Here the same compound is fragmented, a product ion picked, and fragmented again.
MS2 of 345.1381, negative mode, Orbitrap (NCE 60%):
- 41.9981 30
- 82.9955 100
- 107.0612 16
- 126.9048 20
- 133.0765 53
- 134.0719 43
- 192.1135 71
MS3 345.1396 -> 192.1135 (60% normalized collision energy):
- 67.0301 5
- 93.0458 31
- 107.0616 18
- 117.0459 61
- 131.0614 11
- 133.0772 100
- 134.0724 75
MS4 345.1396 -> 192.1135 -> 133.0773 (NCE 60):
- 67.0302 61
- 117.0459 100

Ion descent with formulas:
C17H21N4O2S- -(C7H7NOS)-> C10H14N3O- -(C2H5NO)-> C8H9N2-
1. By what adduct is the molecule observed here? [M-H]-
2. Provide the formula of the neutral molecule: C17H22N4O2S
3. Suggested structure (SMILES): O=C(CN1CCc2[nH]cnc2C12CCOCC2)NCc1cccs1
